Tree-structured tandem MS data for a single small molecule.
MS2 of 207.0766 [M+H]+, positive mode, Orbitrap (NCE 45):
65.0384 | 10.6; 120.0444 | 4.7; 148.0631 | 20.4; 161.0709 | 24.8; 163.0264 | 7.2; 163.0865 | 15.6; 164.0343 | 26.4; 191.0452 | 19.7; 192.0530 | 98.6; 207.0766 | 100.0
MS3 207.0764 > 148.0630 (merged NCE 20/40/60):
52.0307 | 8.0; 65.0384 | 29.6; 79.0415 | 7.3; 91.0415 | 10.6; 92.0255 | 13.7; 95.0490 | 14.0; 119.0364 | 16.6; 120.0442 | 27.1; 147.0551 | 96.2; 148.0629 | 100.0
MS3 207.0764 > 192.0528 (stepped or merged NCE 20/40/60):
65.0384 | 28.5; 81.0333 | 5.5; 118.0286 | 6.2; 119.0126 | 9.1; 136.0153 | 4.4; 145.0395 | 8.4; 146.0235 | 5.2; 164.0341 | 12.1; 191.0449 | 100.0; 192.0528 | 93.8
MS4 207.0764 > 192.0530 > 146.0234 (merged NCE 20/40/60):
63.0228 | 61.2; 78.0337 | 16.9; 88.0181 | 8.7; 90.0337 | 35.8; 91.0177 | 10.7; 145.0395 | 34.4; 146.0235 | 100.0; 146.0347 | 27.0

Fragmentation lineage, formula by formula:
C10H11N2O3+ -(C2H3O2)-> C8H8N2O+
C10H11N2O3+ -(CH3)-> C9H8N2O3+ -(CH4NO)-> C8H4NO2+
FORMULA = C10H10N2O3
SMILES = CN(C)c1nc2cc(C(=O)O)ccc2o1
NAME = 2-(dimethylamino)-1,3-benzoxazole-5-carboxylic acid
